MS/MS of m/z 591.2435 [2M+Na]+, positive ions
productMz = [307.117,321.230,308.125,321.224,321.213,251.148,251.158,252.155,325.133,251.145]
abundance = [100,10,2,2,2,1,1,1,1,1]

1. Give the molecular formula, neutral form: C15H16N4O2
2. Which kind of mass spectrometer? Bruker timsTOF Pro 2
3. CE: 40 eV
4. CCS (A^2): 242.0
